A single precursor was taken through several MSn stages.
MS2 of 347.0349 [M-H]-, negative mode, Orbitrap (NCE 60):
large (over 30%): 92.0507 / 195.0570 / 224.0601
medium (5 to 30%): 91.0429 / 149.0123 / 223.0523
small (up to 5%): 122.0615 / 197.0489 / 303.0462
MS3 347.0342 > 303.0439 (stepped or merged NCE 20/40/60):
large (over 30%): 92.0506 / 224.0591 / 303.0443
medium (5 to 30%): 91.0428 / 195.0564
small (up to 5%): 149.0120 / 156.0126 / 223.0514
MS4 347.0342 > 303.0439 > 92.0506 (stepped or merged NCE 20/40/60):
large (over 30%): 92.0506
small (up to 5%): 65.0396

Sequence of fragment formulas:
C15H11N2O6S- -(CO2)-> C14H11N2O4S- -(C8H5NO4S)-> C6H6N-
formula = C15H12N2O6S
smiles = c1cccc(C(=O)O)c1NS(=O)(=O)c1ccc2c(c1)oc(=O)n2C
